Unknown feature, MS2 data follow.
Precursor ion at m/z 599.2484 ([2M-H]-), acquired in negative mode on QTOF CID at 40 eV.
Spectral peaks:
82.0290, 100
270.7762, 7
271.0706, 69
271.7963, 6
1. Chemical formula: C17H17FN2O2
2. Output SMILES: O=C(c1ccncc1F)N(Cc1ccc(O)cc1)CC1CC1
